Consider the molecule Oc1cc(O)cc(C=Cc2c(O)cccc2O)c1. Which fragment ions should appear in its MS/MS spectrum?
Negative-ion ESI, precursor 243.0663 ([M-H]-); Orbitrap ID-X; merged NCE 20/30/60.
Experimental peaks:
pic 107.049 / 7 <C7H7O->
pic 131.050 / 10
pic 133.029 / 14 <C8H5O2->
pic 157.065 / 8
pic 159.045 / 9
pic 175.076 / 9
pic 181.066 / 16 <C13H9O->
pic 199.076 / 24 <C13H11O2->
pic 201.056 / 9
pic 215.071 / 7 <C13H11O3->
pic 225.056 / 40 <C14H9O3->
pic 228.043 / 10
pic 243.066 / 100 <C14H11O4->
